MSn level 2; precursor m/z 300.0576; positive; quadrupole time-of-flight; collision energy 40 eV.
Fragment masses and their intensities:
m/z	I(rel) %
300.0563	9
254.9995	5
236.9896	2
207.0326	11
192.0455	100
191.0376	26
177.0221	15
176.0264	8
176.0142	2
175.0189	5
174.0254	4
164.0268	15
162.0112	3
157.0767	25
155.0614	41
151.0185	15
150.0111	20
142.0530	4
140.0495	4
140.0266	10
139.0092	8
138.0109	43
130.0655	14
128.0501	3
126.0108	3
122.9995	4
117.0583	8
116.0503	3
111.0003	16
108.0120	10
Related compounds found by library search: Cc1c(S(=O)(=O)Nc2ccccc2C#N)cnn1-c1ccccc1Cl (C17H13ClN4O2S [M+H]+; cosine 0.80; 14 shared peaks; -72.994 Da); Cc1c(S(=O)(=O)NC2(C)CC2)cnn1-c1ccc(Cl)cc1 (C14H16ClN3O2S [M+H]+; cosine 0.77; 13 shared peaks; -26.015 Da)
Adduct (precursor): [M+H]+
Formulas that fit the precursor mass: C10H13N5O2S2 (-2.5 ppm), C12H14ClN3O2S (+2.7 ppm), C11H16Cl2FNO3 (+4.0 ppm), C9H14FNO7S (+9.4 ppm); 54 CHNOPSFCl formulas within 10 ppm
Empirical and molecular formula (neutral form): C12H14ClN3O2S
Which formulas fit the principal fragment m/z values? 191.0376 C10H8ClN2+, 157.0767 C10H9N2+, 111.0003 C6H4Cl+
Best-matching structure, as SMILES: Cc1c(S(=O)(=O)N(C)C)cnn1-c1ccccc1Cl
